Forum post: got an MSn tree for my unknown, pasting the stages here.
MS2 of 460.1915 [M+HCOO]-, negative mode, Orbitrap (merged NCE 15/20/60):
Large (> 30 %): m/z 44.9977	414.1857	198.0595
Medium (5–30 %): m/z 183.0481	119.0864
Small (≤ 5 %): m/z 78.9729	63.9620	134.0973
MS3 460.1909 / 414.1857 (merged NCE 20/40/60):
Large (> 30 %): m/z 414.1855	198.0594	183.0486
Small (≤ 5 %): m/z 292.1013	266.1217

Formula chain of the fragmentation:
C23H30N3O5S-, minus CH2O2 gives C22H28N3O3S-
formula	C22H29N3O3S
smiles	C1(C(=O)NCc2ccc(C)nc2)CCN(S(=O)(=O)c2c(C)cc(C)cc2C)CC1
